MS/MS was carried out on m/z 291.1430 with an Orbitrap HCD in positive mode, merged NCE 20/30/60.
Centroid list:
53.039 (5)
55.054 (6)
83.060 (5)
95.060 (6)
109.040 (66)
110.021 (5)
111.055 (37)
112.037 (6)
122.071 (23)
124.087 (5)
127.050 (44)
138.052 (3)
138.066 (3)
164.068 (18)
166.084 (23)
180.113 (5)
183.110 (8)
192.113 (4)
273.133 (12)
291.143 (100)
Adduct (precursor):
[M+H]+
What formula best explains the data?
C12H17F3N4O
Any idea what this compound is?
3-methyl-N-{[1-(2,2,2-trifluoroethyl)pyrrolidin-3-yl]methyl}-1H-pyrazole-5-carboxamide
Structure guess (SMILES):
C(F)(F)(F)CN1CCC(CNC(=O)c2cc(C)[nH]n2)C1
